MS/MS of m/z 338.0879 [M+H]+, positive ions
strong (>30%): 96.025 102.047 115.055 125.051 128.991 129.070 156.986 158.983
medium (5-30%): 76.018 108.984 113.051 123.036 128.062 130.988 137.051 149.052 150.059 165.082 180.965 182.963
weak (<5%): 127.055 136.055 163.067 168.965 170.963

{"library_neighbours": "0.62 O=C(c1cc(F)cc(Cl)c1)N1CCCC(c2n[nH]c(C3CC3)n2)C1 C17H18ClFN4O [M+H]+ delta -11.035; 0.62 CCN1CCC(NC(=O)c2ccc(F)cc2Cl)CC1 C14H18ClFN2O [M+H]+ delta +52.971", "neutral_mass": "337.0793", "formula": "C16H14ClF2N3O", "groups": "amide, benzene ring, pyridine, pyrrolidine, aryl fluoride, aryl chloride", "smiles": "c1cnc(N2CCC(NC(=O)c3c(F)cccc3Cl)C2)c(F)c1", "instrument": "Bruker timsTOF Pro 2", "collision_energy": "60 eV", "ccs": "169.8"}
